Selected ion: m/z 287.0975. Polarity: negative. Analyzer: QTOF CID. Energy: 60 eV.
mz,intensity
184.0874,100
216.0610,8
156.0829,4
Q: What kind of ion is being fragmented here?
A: [M-H]-
Q: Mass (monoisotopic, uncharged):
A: 288.1045
Q: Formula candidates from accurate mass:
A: C14H16N4OS (+1.0 ppm), C16H17ClN2O (+6.4 ppm), C8H18F2N4O3S (-6.9 ppm); 37 CHNOPSFCl formulas within 10 ppm
Q: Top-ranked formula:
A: C14H16N4OS
Q: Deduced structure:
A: NC(=O)CCSc1n[nH]c(-c2ccc3c(c2)CCC3)n1
